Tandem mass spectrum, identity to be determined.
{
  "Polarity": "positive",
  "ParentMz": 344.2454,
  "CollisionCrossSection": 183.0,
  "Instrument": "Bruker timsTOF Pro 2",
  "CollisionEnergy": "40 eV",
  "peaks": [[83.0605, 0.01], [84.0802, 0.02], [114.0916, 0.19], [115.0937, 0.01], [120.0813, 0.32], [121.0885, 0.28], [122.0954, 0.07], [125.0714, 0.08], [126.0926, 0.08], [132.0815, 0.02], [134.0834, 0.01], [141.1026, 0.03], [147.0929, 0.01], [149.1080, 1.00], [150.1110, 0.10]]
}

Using [M+H]+, the arithmetic 344.2454 - 1.0073 gives 343.2381 Da for M.
The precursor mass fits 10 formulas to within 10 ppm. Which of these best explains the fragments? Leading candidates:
C16H30FN5O2 -0.7 ppm, 73%
C17H34N3O2P -2.2 ppm, 74%
C19H29N5O +2.7 ppm, 74%
C18H34ClN3O -2.7 ppm, 14%
C16H33N5OS -7.2 ppm, 73%
Tied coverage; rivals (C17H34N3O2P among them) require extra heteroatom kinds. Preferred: C19H29N5O, +2.7 ppm, RDBE 8.
Candidate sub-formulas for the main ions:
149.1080 C9H13N2+, loss of C10H17N3O
126.0926 C7H12NO+, loss of C12H18N4
125.0714 C6H9N2O+, loss of C13H21N3
121.0885 C8H11N+, loss of C11H19N4O
120.0813 C8H10N+, loss of C11H20N4O
114.0916 C6H12NO+, loss of C13H18N4
Substructures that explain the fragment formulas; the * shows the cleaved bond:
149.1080 *CNC(C)c1cncc(C)c1
126.0926 *CC1OCCN(CC)C1*
121.0885 *C(C)c1cncc(C)c1
120.0813 *C(C)c1cncc(C)c1
Identification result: {[(2S,3S)-4-ethyl-3-(1-methyl-1H-imidazol-2-yl)morpholin-2-yl]methyl}[1-(5-methylpyridin-3-yl)ethyl]amine (C19H29N5O) with SMILES CCN1CCOC(CNC(C)c2cncc(C)c2)C1c1nccn1C.
